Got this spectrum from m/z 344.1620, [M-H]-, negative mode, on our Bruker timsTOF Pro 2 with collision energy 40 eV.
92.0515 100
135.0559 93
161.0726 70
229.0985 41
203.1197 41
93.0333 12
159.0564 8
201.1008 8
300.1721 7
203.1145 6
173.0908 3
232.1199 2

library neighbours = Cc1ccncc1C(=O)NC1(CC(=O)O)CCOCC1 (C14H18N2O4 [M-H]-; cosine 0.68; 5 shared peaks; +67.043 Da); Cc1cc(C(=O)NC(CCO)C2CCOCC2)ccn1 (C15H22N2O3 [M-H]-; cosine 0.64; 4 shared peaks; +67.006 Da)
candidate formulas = C18H23N3O4 (+1.2 ppm), C17H28ClNO4 (-4.1 ppm), C16H28FN3S2 (-4.6 ppm); 48 CHNOPSFCl formulas within 10 ppm
formula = C18H23N3O4
smiles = Cc1ncc(C(=O)O)cc1C(=O)N1CCC(C(=O)N2CCCC2)CC1
